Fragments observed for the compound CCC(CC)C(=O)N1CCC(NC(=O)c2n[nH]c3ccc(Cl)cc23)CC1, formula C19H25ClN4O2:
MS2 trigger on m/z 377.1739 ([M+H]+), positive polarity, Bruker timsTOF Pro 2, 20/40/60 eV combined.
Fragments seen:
377.175 36 C19H26ClN4O2+
279.102 100 C13H16ClN4O+
262.075 4 C13H13ClN3O+
179.002 15 C8H4ClN2O+
84.082 12 C5H10N+
